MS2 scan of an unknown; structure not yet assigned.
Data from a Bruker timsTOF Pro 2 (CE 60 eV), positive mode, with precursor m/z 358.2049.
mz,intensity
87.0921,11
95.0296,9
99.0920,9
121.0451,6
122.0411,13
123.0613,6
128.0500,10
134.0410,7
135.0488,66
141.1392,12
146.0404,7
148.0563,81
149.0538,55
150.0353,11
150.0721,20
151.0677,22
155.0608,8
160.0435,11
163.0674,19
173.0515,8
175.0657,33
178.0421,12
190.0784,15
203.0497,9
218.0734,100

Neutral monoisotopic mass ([M+H]+): 358.2049 - 1.0073 = 357.1976 Da
The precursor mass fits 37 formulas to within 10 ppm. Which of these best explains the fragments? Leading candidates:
C11H31N7O2S2 -1.2 ppm, 70%
C13H32ClN5O2S +3.1 ppm, 71%
C19H24FN5O +3.2 ppm, 89%
C12H32N5O3PS +3.6 ppm, 77%
C16H28FN5OS -6.3 ppm, 68%
Second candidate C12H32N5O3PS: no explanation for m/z 95.0296. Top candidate C19H24FN5O: C6H4F+.
The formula C19H24FN5O best accounts for the observed fragments, at +3.2 ppm and RDBE 10.
Subformula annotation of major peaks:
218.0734 C11H9FN3O+, loss of C8H16N2
190.0784 C10H9FN3+, loss of C9H16N2O
175.0657 C10H8FN2+, loss of C9H17N3O
163.0674 C9H8FN2+, loss of C10H17N3O
160.0435 C9H5FN2+, loss of C10H20N3O
141.1392 C8H17N2+, loss of C11H8FN3O
99.0920 C5H11N2+, loss of C14H14FN3O
95.0296 C6H4F+, loss of C13H21N5O
87.0921 C4H11N2+, loss of C15H14FN3O
Suggested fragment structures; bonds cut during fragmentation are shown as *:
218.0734 *C(=O)Nc1cc(C)n(-c2cccc(F)c2)n1
190.0784 *Nc1cc(C)n(-c2cccc(F)c2)n1
175.0657 *c1cc(C)n(-c2cccc(F)c2)n1
163.0674 *c1cc(*)n(-c2cccc(F)c2)n1
The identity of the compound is Cc1cc(NC(=O)N2CCN(CC3CC3)CC2)nn1-c1cccc(F)c1, formula C19H24FN5O.
